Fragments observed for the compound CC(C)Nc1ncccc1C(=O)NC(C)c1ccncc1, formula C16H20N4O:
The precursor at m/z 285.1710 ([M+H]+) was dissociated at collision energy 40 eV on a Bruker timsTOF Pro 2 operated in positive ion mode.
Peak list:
# Product m/z	Height
93.0448	43
95.0859	2
106.0654	11
120.0562	3
121.0399	100
122.0836	6
123.0553	5
123.0914	5
145.0765	83
163.0874	18
170.1541	3
Collision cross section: 175.4
